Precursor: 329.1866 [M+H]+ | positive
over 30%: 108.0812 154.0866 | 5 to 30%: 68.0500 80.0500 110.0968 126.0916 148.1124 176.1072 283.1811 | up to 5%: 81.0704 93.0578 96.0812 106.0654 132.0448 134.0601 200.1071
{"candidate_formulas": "C12H30ClN4O2P (-0.5 ppm), C19H24N2O3 (+1.9 ppm), C14H22F2N6O (-9.1 ppm); 37 CHNOPSFCl formulas within 10 ppm", "formula": "C19H24N2O3", "precursor_ion": "C19H25N2O3+", "fragments": "176.1072 C11H14NO+, 154.0866 C8H12NO2+, 110.0968 C7H12N+, 108.0812 C7H10N+, 68.0500 C4H6N+", "smiles": "O=C(O)C1CCC(C(=O)N2CCCCc3ccccc32)N1C1CC1", "instrument": "Bruker timsTOF Pro 2", "collision_energy": "40 eV", "ccs": "176.0"}
